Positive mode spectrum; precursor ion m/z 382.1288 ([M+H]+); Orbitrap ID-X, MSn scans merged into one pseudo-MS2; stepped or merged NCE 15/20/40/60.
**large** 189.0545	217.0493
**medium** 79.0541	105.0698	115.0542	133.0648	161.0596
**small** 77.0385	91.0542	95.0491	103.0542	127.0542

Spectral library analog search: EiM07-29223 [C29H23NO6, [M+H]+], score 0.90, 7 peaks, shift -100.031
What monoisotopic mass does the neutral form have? 381.1212
State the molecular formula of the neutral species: C21H19NO6
Which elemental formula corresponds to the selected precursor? C21H20NO6+
Compound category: Carboxylic acids and derivatives
Top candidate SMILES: Cc1c(CC(=O)NC(Cc2ccccc2)C(=O)O)c(=O)oc2cc(O)ccc12
Name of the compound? EiM07-28439
